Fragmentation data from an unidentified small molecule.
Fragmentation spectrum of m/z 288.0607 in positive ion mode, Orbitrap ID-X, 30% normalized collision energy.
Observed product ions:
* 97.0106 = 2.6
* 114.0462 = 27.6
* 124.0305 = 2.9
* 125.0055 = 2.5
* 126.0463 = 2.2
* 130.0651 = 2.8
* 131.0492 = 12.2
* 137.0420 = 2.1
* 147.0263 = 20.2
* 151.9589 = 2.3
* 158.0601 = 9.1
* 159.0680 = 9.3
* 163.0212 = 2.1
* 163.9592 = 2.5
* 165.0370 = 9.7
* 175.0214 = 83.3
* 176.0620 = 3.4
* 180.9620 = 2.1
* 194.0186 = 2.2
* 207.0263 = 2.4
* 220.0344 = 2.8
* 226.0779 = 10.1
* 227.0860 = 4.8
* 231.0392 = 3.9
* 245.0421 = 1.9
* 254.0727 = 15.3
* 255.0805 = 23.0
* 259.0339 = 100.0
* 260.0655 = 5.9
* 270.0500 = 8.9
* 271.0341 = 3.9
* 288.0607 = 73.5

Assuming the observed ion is [M+H-H2O]+, M is 288.0607 + 17.0033 = 305.0640 Da.
Candidate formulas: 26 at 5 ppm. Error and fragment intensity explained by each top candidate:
C15H16NO2PS +0.2 ppm, 58%
C6H14ClF2N7OS +0.9 ppm, 77%
C8H11F4N3O5 +1.7 ppm, 73%
C14H12FN3O2S +1.8 ppm, 98%
C7H20N3O4PS2 +2.3 ppm, 76%
Fragment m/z 270.0500 (C14H9FN3S+) is derivable from C14H12FN3O2S only; C6H14ClF2N7OS lacks the atoms for it.
Scoring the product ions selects C14H12FN3O2S (mass error +1.8 ppm, RDBE 10).
Major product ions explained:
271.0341 C14H8FN2OS+, loss of ammonia (H3N)
270.0500 C14H9FN3S+, loss of water (H2O)
260.0655 C13H11FN3S+, loss of carbon monoxide (CO)
175.0214 C10H7OS+, loss of C4H4FN3
165.0370 C9H9OS+, loss of C5H2FN3
147.0263 C9H7S+, loss of C5H4FN3O
114.0462 C4H5FN3+, loss of C10H6OS
We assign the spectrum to 2-[(5-fluoropyrimidin-2-yl)amino]-1-[5-(furan-2-yl)thiophen-2-yl]ethan-1-ol, formula C14H12FN3O2S, SMILES OC(CNc1ncc(F)cn1)c1ccc(-c2ccco2)s1.
Any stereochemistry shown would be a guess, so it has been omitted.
